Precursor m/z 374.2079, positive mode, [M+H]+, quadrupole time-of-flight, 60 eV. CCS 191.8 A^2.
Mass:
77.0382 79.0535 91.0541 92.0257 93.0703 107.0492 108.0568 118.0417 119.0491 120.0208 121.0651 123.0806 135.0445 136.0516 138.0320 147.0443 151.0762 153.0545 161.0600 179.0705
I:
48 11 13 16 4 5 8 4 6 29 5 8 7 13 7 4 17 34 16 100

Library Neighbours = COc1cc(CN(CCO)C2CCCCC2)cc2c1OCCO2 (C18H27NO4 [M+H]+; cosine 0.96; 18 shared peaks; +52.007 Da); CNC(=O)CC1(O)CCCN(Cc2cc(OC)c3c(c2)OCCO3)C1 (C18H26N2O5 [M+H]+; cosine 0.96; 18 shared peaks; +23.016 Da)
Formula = C20H27N3O4
Precursor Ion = C20H28N3O4+
Diagnostic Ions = 107.0492 = hydroxybenzyl, 91.0541 = benzyl/tropylium, 77.0382 = phenyl
Groups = methoxy, secondary amine, benzene ring, pyrazole
Smiles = c1(C2OCCC2CNCc2cc(OC)c3c(c2)OCCO3)ccnn1CC
